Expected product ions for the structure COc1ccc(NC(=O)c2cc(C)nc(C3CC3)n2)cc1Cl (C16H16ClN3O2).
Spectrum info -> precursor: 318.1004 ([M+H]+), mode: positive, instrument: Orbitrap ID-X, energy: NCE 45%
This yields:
133.076	100
300.090	27
134.083	13
68.049	13
92.049	8
66.033	5
318.100	4
